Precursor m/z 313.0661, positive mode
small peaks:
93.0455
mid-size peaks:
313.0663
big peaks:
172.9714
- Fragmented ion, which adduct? [M+H]+
- From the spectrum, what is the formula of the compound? C12H17BrN4O
- Give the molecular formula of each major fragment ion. 172.9714 C5H6BrN2+
- Best-matching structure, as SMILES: O=C1NCC2C1CCCN2Cc1c(Br)cnn1C
- MS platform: Bruker timsTOF Pro 2
- Collision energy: stepped 20/40/60 eV
- Collision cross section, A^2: 158.9
